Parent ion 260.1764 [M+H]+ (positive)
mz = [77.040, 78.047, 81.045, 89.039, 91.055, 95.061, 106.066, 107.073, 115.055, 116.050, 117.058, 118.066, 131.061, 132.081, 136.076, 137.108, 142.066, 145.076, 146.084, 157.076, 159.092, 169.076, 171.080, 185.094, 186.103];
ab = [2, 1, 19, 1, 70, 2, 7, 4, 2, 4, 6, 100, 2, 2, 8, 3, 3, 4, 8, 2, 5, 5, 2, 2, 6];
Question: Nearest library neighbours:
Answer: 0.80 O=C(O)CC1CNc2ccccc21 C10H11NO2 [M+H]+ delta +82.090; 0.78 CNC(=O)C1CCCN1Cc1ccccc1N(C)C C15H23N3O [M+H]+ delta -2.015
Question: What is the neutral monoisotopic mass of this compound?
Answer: 259.1685
Question: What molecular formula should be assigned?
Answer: C15H21N3O
Question: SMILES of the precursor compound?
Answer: CC(C)Cn1cc(CNc2cccc(CO)c2)cn1
Question: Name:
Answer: [3-({[1-(2-methylpropyl)-1H-pyrazol-4-yl]methyl}amino)phenyl]methanol
Question: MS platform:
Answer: Bruker timsTOF Pro 2
Question: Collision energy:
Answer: 40 eV
Question: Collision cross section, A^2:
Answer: 163.8
